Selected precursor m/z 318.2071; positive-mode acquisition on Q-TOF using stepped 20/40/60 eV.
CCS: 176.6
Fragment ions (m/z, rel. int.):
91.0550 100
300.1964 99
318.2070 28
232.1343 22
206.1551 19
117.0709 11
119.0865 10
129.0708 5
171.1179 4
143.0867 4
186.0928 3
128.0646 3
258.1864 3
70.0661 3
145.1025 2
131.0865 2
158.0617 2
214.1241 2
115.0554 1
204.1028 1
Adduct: [M+H]+
Neutral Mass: 317.1991
Fragments: 300.1964 C19H26NO2+; 232.1343 C14H18NO2+; 206.1551 C13H20NO+; 171.1179 C13H15+; 129.0708 C10H9+; 119.0865 C9H11+; 117.0709 C9H9+; 91.0550 C7H7+
Neutral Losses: H2O (water) to 300.1964
Formula: C19H27NO3
Groups: amide, alcohol, benzene ring, pyrrolidine
Smiles: O=C(CC1(CO)CC1)N1CCC(OCCCc2ccccc2)C1
